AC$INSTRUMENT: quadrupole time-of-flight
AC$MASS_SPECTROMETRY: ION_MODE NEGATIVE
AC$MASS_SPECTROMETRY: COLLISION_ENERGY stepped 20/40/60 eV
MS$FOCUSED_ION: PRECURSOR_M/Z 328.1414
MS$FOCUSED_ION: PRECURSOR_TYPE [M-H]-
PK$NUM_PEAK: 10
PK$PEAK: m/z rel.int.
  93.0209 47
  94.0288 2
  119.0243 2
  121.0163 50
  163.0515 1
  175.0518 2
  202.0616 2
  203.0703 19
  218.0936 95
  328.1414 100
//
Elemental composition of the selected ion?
C16H18N5O3-
Label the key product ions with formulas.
218.0936 C11H12N3O2-
Loss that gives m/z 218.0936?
C5H6N2O
Candidate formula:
C16H19N5O3
What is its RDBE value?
10
Annotation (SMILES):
CN1CCN(C(=O)c2ccc(O)nc2)CC1c1nc(C2CC2)no1
